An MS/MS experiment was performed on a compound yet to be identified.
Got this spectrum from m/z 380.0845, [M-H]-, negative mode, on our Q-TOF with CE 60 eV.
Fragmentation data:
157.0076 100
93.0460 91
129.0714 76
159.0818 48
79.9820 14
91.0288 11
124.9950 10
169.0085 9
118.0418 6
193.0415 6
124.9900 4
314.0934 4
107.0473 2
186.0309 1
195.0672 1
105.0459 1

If [M-H]- is correct, the neutral compound is 380.0845 + 1.0073 = 381.0918 Da.
Note: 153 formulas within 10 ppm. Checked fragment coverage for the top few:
C12H17F2N5O5S -0.2 ppm, 100%
C14H14F2N7O2P +0.8 ppm, 100%
C17H20ClN3O3S +1.0 ppm, 100%
Fragment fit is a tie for C17H20ClN3O3S and C12H17F2N5O5S. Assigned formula C17H20ClN3O3S (+1.0 ppm, RDBE 9).
Reading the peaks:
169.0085 C6H5N2O2S-, loss of C11H14ClNO
159.0818 C11H11O-, loss of C6H8ClN3O2S
157.0076 C5H5N2O2S-, loss of C12H14ClNO
129.0714 C10H9-, loss of C7H10ClN3O3S
93.0460 C5H5N2-, loss of C12H14ClNO3S
91.0288 C5H3N2-, loss of C12H16ClNO3S
79.9820 H2NO2S-, loss of C17H17ClN2O
Suggested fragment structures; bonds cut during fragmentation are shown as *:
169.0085 *CNc1ncccc1S(*)(=O)=O
159.0818 *c1ccc(C2(*)CCOCC2)cc1
157.0076 *c1ncccc1S(N)(=O)=O
93.0460 *Nc1ncccc1*
So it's NS(=O)(=O)c1cccnc1NCC1(c2ccc(Cl)cc2)CCOCC1, which fits C17H20ClN3O3S.
